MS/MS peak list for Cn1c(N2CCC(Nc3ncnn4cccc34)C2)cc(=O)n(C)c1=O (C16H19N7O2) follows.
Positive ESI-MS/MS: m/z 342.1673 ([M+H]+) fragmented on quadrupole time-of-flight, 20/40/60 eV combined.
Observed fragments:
m/z 342.168: 100 C16H20N7O2+; 159.067: 77 C8H7N4+; 187.098: 38 C10H11N4+; 132.056: 23 C7H6N3+; 208.108: 17 C10H14N3O2+; 230.104: 12; 254.104: 8; 173.082: 8 C9H9N4+; 151.087: 6; 94.065: 5; 185.083: 5 C10H9N4+; 82.029: 4; 105.045: 4
CCS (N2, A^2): 180.5
